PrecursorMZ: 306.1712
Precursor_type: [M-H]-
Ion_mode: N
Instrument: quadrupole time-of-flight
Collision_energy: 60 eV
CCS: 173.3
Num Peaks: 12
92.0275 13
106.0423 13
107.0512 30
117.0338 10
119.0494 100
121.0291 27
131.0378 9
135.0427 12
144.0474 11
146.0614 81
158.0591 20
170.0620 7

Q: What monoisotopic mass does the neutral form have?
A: 307.1784
Q: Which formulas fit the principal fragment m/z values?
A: 146.0614 C9H8NO-, 119.0494 C8H7O-, 107.0512 C7H7O-
Q: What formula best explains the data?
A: C17H25NO4
Q: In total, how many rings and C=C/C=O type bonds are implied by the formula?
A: 6
Q: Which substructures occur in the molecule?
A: carboxylic acid; methoxy; tertiary amine; benzene ring; morpholine
Q: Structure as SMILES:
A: COc1cccc(C2CN(CCC(C)(C)C(=O)O)CCO2)c1
